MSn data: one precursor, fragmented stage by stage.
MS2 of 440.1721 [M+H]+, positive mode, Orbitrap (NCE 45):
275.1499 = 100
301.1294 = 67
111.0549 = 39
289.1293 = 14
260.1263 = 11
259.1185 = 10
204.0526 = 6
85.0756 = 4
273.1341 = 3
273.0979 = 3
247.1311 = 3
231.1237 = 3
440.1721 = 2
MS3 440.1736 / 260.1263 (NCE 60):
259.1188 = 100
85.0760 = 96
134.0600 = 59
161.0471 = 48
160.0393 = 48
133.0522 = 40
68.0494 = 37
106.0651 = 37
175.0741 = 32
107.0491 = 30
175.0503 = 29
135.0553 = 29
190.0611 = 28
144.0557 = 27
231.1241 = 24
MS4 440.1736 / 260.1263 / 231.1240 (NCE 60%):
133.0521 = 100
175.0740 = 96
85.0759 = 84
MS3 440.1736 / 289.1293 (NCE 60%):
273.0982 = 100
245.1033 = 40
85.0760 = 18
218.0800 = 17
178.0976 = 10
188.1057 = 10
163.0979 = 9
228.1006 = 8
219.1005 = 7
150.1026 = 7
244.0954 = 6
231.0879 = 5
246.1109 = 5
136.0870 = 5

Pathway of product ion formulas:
C22H23FN5O4+, minus C9H7FNO2 gives C13H16N4O2+, minus CHO gives C12H15N4O+
C22H23FN5O4+, minus C8H6FNO gives C14H17N4O3+
Which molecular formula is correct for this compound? C22H22FN5O4. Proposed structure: CCCc1nc2c3cc(OC)c(OC)cc3n(CC(=O)Nc3ccc(F)cc3)c(=O)n2n1.
